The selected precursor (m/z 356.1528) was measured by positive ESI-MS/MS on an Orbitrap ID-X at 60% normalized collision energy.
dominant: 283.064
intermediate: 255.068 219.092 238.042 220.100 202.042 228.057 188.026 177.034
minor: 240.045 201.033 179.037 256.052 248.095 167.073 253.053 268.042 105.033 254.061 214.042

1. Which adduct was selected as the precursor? [M+H]+
2. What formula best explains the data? C20H22ClN3O
3. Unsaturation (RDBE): 11
4. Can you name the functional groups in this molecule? phenol, tertiary amine, aniline nitrogen, benzene ring, pyridine, aryl chloride
5. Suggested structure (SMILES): CCN(CC)Cc1cc(Nc2ccnc3cc(Cl)ccc23)ccc1O
6. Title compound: amodiaquine
